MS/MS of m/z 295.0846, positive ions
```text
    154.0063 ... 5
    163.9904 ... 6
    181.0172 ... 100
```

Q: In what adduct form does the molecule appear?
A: [M+H]+
Q: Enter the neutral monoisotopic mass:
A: 294.0771
Q: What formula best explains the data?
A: C14H15ClN2O3
Q: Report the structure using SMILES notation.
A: O=c1c2c(Cl)cccc2ncn1CC1(O)CCCOC1
Q: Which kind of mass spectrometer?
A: Bruker timsTOF Pro 2
Q: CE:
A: 40 eV
Q: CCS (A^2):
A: 163.2
